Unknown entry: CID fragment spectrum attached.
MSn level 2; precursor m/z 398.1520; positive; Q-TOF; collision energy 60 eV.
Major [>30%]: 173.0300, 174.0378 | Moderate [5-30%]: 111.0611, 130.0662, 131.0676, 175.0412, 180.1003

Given [M+H]+, one obtains M = 398.1520 - 1.0073 = 397.1447 Da.
Taking C19H22F3N3OS from the 127 candidates at 10 ppm (+2.9 ppm error, RDBE 9).
Subformula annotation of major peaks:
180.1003 C8H13F3N+, loss of C11H10N2OS
131.0676 C7H9F2+, loss of C12H14FN3OS
The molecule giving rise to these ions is O=C(CNC1CCCCC1C(F)(F)F)NC(c1ccccc1)c1nccs1 (C19H22F3N3OS).
